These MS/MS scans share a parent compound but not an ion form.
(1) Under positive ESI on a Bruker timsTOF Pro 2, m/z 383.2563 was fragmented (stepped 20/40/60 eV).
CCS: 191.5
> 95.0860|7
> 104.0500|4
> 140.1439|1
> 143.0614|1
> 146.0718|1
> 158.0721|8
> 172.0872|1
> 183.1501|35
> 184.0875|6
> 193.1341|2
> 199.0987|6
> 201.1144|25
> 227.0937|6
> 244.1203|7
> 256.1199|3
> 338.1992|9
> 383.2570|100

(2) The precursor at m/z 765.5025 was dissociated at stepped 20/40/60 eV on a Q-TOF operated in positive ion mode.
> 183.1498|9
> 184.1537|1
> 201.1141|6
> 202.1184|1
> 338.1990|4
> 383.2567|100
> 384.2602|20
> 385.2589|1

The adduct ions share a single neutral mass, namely 382.2490 from 383.2563 as [M+H]+; 382.2476 from 765.5025 as [2M+H]+.
Q: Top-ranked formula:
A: C21H30N6O
Q: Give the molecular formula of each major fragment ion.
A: from the [M+H]+ precursor, 338.1992 C19H24N5O+; 244.1203 C12H14N5O+; 201.1144 C11H13N4+; 183.1501 C10H19N2O+; 158.0721 C9H8N3+
Q: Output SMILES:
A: CN(C)CC1(CNC(=O)N2CCn3c(nnc3-c3ccccc3)C2)CCCC1
